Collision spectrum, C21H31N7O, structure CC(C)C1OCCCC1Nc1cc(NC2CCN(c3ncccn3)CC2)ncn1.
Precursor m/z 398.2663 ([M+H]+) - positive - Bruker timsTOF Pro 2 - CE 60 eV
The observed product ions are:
strong (>30%): 108.056 [C5H6N3+] 134.072 [C7H8N3+] 162.103 [C9H12N3+]
medium (5-30%): 71.049 [C4H7O+] 79.029 [C4H3N2+] 96.056 [C4H6N3+] 111.067 [C4H7N4+] 160.086 [C9H10N3+]
weak (<5%): 67.055 [C5H7+] 81.045 [C4H5N2+] 106.040 [C5H4N3+] 120.056 [C6H6N3+] 123.067 [C5H7N4+] 145.077 [C9H9N2+] 147.079 237.172 [C12H21N4O+]
